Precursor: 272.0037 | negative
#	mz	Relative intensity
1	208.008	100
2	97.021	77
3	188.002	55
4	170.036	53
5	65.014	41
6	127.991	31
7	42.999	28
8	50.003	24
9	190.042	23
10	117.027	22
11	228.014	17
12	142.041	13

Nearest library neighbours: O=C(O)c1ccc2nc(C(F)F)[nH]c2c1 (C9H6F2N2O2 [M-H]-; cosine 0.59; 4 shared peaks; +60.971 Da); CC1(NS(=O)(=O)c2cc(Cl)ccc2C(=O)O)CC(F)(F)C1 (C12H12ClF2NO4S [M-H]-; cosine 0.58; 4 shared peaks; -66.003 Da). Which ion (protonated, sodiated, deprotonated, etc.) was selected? [M-H]-. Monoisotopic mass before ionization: 273.0117. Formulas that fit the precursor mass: C7H13Cl2N3O2S (+1.6 ppm), C8H10F3NO2S2 (+1.7 ppm), C9H6F2N3O3P (-1.9 ppm), C10H6ClF2N3O2 (-2.5 ppm), C11H4FN5OS (-4.0 ppm); 16 CHNOPSFCl formulas within 5 ppm. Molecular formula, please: C10H6ClF2N3O2. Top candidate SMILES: O=C(O)c1cnn(-c2ncccc2Cl)c1C(F)F. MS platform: Orbitrap ID-X, MSn scans merged into one pseudo-MS2. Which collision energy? stepped or merged NCE 15/20/40/60.
